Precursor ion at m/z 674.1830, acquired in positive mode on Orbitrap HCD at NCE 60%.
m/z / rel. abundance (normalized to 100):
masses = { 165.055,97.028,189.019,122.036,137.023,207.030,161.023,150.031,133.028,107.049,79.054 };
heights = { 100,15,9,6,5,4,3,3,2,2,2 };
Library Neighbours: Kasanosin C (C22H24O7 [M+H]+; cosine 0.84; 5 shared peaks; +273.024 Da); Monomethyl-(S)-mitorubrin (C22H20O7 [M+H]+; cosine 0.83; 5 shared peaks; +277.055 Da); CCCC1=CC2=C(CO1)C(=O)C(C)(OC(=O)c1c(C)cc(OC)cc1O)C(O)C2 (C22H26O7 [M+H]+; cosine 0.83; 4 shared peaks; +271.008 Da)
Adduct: [M+NH4]+
Formula: C30H28N2O15
Fragments: 189.019 C10H5O4+; 165.055 C9H9O3+; 122.036 C7H6O2+
Groups: carboxylic acid; ester; phenol; methoxy; benzene ring; pyrimidine
Smiles: c1(O)ccc(C(=O)OCC2OC(n3ccc(=O)[nH]c3=O)C(OC(C)=O)C2OC(=O)c2c(C)cc(O)cc2OC)cc1OC(=C)C(=O)O
